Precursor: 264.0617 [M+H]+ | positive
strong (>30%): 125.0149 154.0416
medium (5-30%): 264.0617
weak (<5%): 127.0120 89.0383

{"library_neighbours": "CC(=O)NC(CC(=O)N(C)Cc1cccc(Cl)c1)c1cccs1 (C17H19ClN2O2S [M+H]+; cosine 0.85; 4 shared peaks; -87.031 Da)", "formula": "C14H14ClNS", "class": "Organoheterocyclic compounds / Thienopyridines", "smiles": "Clc1ccccc1CN1CCc2sccc2C1", "name": "ticlopidine", "instrument": "Orbitrap ID-X", "collision_energy": "NCE 20/30/60 merged"}
